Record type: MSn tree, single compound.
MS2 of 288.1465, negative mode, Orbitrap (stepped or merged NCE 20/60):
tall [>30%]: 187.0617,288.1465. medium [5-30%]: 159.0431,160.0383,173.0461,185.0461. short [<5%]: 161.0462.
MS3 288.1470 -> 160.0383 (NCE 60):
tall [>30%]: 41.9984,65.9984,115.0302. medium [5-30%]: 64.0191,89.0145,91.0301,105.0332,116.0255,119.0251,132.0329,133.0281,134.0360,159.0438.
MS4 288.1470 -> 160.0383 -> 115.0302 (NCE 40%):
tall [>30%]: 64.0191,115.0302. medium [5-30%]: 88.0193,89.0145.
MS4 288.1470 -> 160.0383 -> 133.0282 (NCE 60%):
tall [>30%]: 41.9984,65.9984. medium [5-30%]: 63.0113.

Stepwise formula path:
C14H18N5O2- -(C7H14NO)-> C7H4N4O- -(HN2O)-> C7H3N2-
C14H18N5O2- -(C7H14NO)-> C7H4N4O- -(CHN)-> C6H3N3O-
adduct	[M-H]-
formula	C14H19N5O2
smiles	COCCN1CCN(c2nccc3c(=O)[nH]cnc23)CC1
